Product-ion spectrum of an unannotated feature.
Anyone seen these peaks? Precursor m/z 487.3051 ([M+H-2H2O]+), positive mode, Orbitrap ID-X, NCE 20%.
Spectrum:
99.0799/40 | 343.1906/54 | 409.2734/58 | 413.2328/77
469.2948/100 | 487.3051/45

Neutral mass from [M+H-2H2O]+: 487.3051 + 35.0139 = 522.3190 Da.
5 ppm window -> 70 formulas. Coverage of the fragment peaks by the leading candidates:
C19H44F2N6O8 +0.2 ppm, 88%
C27H48F2O5S -0.2 ppm, 88%
C29H46O8 -0.6 ppm, 88%
C24H47ClN4O6 +1.0 ppm, 72%
C23H47N4O7P +1.4 ppm, 72%
Tie-break: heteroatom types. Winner C29H46O8 (-0.6 ppm, RDBE 7); runner-up C19H44F2N6O8 needs more element kinds.
Annotated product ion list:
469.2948 C29H41O5+, loss of water (H2O)
413.2328 C25H33O5+, loss of C4H10O
409.2734 C27H37O3+, loss of C2H6O3
343.1906 C21H27O4+, loss of C8H16O2
99.0799 C6H11O+, loss of C23H32O5
Biosynthetic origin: Terpenoids / Steroids
Record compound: 2-O-Acetyl-20-hydroxyecdysone [C29H46O8] CC(=O)OC1CC2(C)C(CC1O)C(=O)C=C1C2CCC2(C)C(C(C)(O)C(O)CCC(C)(C)O)CCC12O
